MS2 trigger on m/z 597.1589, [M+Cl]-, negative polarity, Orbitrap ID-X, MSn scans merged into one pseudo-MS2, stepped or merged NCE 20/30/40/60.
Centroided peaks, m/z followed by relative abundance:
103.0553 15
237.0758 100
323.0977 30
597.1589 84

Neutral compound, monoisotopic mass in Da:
562.1898
Which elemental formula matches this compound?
C24H34O15
Key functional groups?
ester, alcohol, methoxy, glycoside, benzene ring
Predicted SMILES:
OC1C(OC2(CO)OC(CO)C(O)C2OC(=O)C=Cc2cc(OC)c(OC)c(OC)c2)OC(CO)C(O)C1O
Name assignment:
Glomeratose A
Dominant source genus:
Polygala
